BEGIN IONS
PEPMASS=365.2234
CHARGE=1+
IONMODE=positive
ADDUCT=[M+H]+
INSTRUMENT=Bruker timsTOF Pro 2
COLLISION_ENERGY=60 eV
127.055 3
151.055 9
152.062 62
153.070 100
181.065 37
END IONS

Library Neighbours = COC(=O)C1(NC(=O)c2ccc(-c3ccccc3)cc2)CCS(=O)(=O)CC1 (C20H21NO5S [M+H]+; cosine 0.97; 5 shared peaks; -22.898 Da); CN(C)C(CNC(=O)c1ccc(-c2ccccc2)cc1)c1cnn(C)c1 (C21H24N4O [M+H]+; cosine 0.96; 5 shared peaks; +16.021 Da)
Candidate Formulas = C23H28N2O2 (+2.9 ppm), C15H33ClN6S (-4.0 ppm), C18H29ClN6 (+5.2 ppm), C13H32N8S2 (-8.3 ppm); 33 CHNOPSFCl formulas within 10 ppm
Formula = C23H28N2O2
Smiles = O=C(c1ccccc1-c1ccccc1)N1CCCN(CC2CCCO2)CC1
